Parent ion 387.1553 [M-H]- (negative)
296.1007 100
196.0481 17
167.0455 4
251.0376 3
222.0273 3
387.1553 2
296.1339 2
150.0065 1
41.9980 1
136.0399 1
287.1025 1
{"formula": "C20H24N2O6", "fragments": "296.1007 C13H16N2O6-; 222.0273 C9H6N2O5-; 196.0481 C8H8N2O4-; 167.0455 C7H7N2O3-", "groups": "ester, carbamate, benzene ring, pyridine", "smiles": "c1ccc(COc2c(C(=O)OCC)n(NC(=O)OC(C)(C)C)ccc2=O)cc1", "instrument": "Orbitrap ID-X", "collision_energy": "NCE 30%"}
